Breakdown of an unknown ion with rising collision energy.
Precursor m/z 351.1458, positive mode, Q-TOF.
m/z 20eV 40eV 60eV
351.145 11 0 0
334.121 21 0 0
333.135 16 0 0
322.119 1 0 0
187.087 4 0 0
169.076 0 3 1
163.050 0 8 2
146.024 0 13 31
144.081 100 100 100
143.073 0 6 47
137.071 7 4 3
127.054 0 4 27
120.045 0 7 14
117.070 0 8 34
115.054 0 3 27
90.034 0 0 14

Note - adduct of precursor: [M+H]+. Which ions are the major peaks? 334.121 C19H16N3O3+; 333.135 C19H17N4O2+; 146.024 C8H4NO2+; 144.081 C10H10N+; 143.073 C10H9N+; 127.054 C10H7+; 120.045 C7H6NO+; 115.054 C9H7+. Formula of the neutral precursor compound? C19H18N4O3. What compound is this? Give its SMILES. NC(=O)c1ccc(NC(=O)C(=O)NCCc2c[nH]c3ccccc23)cc1.
